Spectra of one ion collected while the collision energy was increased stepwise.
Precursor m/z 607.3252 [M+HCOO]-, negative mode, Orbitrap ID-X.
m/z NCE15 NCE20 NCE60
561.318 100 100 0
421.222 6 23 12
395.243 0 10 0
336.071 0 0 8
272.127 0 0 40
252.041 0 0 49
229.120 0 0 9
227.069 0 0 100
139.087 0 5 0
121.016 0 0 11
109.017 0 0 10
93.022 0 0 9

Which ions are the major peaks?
561.318 C31H41N6O4-; 252.041 C13H6N3O3-
Identify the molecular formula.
C31H42N6O4
Structure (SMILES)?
CCN1C(C)(C)CC(Oc2ccc(C(=O)Nc3ccc(NC(=O)Nc4cc(C(C)(C)C)on4)cc3)nc2)CC1(C)C
